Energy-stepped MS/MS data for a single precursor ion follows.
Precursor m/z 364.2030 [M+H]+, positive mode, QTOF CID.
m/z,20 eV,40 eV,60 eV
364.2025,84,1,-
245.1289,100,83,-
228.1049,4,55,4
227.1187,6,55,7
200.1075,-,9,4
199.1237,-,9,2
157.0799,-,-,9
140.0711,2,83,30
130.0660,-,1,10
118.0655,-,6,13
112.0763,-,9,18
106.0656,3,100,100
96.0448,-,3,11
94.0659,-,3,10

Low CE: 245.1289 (C14H17N2O2+) most intense. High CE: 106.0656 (C7H8N+) most intense.
Key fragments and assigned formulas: 245.1289 C14H17N2O2+; 228.1049 C14H14NO2+; 227.1187 C14H15N2O+; 140.0711 C7H10NO2+; 130.0660 C9H8N+; 118.0655 C8H8N+; 112.0763 C6H10NO+; 106.0656 C7H8N+. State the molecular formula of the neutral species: C22H25N3O2. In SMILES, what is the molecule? CC1CC(C(=O)Nc2ccccc2CN2CCc3ccccc32)CC(=O)N1.
